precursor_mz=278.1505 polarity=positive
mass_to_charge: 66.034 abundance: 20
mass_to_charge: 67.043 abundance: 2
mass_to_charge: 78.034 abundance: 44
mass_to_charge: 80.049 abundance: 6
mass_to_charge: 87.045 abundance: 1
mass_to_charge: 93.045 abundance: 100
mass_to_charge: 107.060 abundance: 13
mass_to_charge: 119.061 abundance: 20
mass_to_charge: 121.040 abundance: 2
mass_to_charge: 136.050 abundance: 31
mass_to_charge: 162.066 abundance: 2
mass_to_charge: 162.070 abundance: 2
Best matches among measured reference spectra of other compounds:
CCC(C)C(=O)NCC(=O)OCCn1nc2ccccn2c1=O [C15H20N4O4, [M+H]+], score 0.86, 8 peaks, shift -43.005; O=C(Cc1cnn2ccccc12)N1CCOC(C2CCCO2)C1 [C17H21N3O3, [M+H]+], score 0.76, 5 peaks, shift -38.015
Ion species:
[M+H]+
Suggest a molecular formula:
C14H19N3O3
Major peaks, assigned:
136.050 C6H6N3O+
Connectivity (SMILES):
CC(C)(C)CC(=O)OCCn1nc2ccccn2c1=O
Proper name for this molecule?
2-{3-oxo-2H,3H-[1,2,4]triazolo[4,3-a]pyridin-2-yl}ethyl 3,3-dimethylbutanoate
Instrument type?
Bruker timsTOF Pro 2
Collision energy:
60 eV
CCS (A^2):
163.2
